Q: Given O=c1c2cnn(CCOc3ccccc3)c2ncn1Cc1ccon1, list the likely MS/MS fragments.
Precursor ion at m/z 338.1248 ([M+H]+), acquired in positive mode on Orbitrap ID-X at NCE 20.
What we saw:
INTERMEDIATE, 5-30%: [121.0646 [C8H9O+] 218.0674 [C9H8N5O2+]]
DOMINANT, 30-100%: [244.0829 [C11H10N5O2+] 338.1246 [C17H16N5O3+]]
